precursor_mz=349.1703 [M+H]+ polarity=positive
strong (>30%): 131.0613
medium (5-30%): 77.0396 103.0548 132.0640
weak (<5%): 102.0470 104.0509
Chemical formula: C17H24N4O2S
Peak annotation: 131.0613 C8H7N2+, 77.0396 C6H5+
Characteristic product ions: 77.0396 = phenyl
Q: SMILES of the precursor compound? N1(Cc2ccc3cn[nH]c3c2)CCC(N2CCS(=O)(=O)CC2)CC1
Which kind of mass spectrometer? Bruker timsTOF Pro 2
CE: 60 eV
Collision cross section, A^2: 179.7
